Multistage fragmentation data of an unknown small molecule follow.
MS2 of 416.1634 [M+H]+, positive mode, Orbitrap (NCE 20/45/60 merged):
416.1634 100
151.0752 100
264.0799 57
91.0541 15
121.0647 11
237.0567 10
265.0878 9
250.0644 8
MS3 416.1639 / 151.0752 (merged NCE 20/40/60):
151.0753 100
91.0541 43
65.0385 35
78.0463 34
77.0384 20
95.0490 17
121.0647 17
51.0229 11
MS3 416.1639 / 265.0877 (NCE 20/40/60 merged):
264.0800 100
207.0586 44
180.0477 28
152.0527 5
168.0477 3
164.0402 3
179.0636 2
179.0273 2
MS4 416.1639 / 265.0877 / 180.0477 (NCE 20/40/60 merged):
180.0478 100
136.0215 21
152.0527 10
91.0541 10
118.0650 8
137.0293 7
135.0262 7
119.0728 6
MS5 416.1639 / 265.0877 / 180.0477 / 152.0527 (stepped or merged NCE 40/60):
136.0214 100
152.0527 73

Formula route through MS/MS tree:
C21H26N3O4S+, minus C12H15N3O2S gives C9H11O2+
C21H26N3O4S+, minus C9H11O2 gives C12H15N3O2S+
Give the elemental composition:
C21H25N3O4S
Any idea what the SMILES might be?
CCCc1cnc2c(c1SCc1cc(OC)cc(OC)c1)c(=O)n(C)c(=O)n2C
